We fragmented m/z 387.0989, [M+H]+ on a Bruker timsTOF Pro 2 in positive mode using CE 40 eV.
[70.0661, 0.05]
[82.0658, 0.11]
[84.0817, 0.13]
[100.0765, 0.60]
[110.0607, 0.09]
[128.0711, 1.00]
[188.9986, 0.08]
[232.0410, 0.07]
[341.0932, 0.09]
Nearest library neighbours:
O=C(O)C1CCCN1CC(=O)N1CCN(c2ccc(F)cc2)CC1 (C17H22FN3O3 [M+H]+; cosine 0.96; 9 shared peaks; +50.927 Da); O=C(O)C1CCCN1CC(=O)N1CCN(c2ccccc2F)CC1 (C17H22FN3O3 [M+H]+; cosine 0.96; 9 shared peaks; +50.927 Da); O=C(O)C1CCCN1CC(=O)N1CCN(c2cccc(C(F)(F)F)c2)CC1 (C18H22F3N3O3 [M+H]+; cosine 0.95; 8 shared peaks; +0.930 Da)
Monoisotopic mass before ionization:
386.0912
State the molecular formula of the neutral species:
C16H20Cl2N4O3
Peak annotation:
128.0711 C6H10NO2+, 100.0765 C5H10NO+, 84.0817 C5H10N+
What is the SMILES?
O=C(O)C1CCCN1CC(=O)N1CCN(c2ncc(Cl)cc2Cl)CC1
